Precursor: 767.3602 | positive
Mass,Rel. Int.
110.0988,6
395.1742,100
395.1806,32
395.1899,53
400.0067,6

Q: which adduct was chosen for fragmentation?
[2M+Na]+
Which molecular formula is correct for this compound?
C21H25FN2O3
Product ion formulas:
395.1742 C21H25FN2NaO3+
Give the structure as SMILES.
COc1ccc(C(=O)N2CCC(NCc3cccc(F)c3)CC2)c(OC)c1
Name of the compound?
1-(2,4-dimethoxybenzoyl)-N-[(3-fluorophenyl)methyl]piperidin-4-amine
Instrument:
Bruker timsTOF Pro 2
CE:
40 eV
CCS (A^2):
288.6
